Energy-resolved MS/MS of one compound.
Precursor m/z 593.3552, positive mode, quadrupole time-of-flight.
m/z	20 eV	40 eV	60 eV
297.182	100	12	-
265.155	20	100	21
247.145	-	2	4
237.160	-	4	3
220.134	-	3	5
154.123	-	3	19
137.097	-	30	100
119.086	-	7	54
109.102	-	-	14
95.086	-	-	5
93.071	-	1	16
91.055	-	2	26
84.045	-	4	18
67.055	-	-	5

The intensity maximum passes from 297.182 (C15H25N2O4+) at low energy to 137.097 (C9H13O+) at high energy.
1. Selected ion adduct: [2M+H]+
2. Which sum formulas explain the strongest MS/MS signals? 297.182 C15H25N2O4+, 265.155 C14H21N2O3+, 154.123 C9H16NO+, 137.097 C9H13O+, 119.086 C9H11+, 109.102 C8H13+, 93.071 C7H9+, 91.055 C7H7+
3. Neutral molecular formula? C15H24N2O4
4. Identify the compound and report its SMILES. COC(=O)CCC1NC(=O)C(CC2CCCC2)CNC1=O
